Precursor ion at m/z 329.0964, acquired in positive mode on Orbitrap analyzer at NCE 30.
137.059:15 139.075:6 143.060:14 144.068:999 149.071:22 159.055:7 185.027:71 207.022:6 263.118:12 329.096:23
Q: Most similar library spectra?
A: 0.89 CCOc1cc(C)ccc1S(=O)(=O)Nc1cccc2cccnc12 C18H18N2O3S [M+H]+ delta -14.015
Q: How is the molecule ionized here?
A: [M+H]+
Q: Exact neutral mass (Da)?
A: 328.0882
Q: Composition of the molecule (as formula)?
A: C17H16N2O3S
Q: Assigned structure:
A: CCOc1ccc(S(=O)(=O)Nc2cccc3cccnc23)cc1
Q: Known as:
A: 4-ethoxy-N-(8-quinolinyl)benzenesulfonamide
